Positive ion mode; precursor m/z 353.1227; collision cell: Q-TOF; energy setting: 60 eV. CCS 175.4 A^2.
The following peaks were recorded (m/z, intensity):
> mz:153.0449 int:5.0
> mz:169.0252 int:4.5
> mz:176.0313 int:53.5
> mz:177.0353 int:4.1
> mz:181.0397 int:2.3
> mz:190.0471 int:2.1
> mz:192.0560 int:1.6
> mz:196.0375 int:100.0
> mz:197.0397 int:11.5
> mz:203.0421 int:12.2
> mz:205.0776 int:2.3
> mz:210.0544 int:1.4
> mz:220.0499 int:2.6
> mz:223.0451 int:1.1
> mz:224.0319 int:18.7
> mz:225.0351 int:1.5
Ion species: [M+H]+
Provide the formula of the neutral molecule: C16H15F3N4O2
Any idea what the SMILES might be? NC(=O)N1CCC(NC(=O)c2cnc3ccccc3c2C(F)(F)F)C1
